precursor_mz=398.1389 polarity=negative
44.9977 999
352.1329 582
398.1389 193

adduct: [M+HCOO]-
formula: C16H23N3O4S
fragments: 352.1329 C16H22N3O4S-
neutral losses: CH2O2 (formic acid from the adduct) to 352.1329
smiles: CC(CN1CCCC1=O)NC(=O)NCc1ccc(S(C)(=O)=O)cc1
instrument: Orbitrap ID-X
collision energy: NCE 15
